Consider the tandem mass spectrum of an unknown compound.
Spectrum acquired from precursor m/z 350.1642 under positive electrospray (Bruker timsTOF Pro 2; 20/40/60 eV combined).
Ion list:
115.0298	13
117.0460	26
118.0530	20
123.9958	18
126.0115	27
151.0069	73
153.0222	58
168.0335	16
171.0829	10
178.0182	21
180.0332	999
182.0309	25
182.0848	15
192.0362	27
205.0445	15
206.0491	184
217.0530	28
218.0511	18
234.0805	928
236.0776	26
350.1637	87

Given [M+H]+, one obtains M = 350.1642 - 1.0073 = 349.1569 Da.
Taking C18H24ClN3O2 from the 51 candidates at 10 ppm (+3.5 ppm error, RDBE 8).
My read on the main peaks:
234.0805 C12H13ClN3+, loss of C6H12O2
206.0491 C10H9ClN3+, loss of C8H16O2
180.0332 C8H7ClN3+, loss of C10H18O2
153.0222 C7H6ClN2+, loss of C11H19NO2
151.0069 C7H4ClN2+, loss of C11H21NO2
ID: Cc1c(Cl)cnc(N2CCC(OCC3CCCCO3)CC2)c1C#N  FORMULA: C18H24ClN3O2
